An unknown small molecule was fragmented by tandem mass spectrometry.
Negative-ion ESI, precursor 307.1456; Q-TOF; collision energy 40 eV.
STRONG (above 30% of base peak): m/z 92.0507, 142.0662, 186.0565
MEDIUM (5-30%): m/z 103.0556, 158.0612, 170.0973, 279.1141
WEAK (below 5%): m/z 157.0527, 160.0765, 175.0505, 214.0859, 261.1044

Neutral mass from [M-H]-: 307.1456 + 1.0073 = 308.1529 Da.
Of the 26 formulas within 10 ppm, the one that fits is C19H20N2O2 (+1.3 ppm, RDBE 11).
Reading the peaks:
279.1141 C17H15N2O2-, loss of ethylene (C2H4)
186.0565 C11H8NO2-, loss of C8H11N
170.0973 C12H12N-, loss of C7H7NO2
158.0612 C10H8NO-, loss of C9H11NO
142.0662 C10H8N-, loss of C9H11NO2
103.0556 C8H7-, loss of C11H12N2O2
92.0507 C6H6N-, loss of C13H13NO2
Annotated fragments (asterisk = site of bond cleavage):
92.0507 *Nc1ccccc1
Verdict: C1CC(c2ccc(C(=O)NCC(=O)Nc3ccccc3)cc2)C1 (formula C19H20N2O2).
